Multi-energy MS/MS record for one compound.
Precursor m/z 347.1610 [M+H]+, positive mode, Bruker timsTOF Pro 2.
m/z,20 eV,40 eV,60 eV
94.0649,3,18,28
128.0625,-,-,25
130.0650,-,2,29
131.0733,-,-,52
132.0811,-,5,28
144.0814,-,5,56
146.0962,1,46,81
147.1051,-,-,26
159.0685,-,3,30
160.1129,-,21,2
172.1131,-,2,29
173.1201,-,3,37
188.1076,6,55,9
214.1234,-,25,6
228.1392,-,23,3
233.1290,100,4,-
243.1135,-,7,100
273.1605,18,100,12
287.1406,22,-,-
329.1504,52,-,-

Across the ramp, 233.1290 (C13H17N2O2+) is the base peak at the low end and 243.1135 (C14H15N2O2+) at the high end.
- Which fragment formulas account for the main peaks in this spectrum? 329.1504 C18H21N2O4+, 287.1406 C16H19N2O3+, 273.1605 C16H21N2O2+, 243.1135 C14H15N2O2+, 233.1290 C13H17N2O2+, 228.1392 C15H18NO+, 214.1234 C14H16NO+, 188.1076 C12H14NO+
- What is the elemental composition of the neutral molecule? C18H22N2O5
- Best-matching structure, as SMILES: CCC1(c2ccc(NC(=O)C(C)(C)C(=O)O)cc2)CCC(=O)NC1=O
